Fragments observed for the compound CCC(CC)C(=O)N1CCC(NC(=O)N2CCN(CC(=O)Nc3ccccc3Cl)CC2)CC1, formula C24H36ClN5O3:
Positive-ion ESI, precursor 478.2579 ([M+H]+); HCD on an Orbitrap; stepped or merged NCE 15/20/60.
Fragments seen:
- over 30%: 254.1053 / 99.0913
- 5 to 30%: 70.0648 / 56.0492
- up to 5%: 125.0704 / 73.0644 / 44.0493 / 71.0851
